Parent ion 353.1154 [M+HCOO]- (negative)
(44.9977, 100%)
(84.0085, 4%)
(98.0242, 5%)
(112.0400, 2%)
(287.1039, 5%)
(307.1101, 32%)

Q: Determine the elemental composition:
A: C15H17FN2O4
Q: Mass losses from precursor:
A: CH2O2 (formic acid from the adduct) to 307.1101
Q: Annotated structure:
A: COC(CNC(=O)CN1C(=O)CCC1=O)c1cccc(F)c1
Q: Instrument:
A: Orbitrap ID-X
Q: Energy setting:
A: NCE 15/20/60 merged
